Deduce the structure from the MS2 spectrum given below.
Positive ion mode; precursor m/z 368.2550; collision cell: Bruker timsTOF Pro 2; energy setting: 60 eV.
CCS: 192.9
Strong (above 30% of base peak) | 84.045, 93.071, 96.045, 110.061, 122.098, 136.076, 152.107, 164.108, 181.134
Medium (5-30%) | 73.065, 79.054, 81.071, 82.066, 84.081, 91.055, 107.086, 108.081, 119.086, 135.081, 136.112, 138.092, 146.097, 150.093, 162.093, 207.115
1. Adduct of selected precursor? [M+H]+
2. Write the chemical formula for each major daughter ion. 181.134 C10H17N2O+, 164.108 C10H14NO+, 136.076 C8H10NO+, 96.045 C5H6NO+, 84.045 C4H6NO+
3. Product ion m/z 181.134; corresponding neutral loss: C9H17NO3
4. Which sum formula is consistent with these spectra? C19H33N3O4
5. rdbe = 5
6. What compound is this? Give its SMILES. CCCC(OCC)C(=O)N1CCC(C2NC(=O)CCC2NC(C)=O)CC1
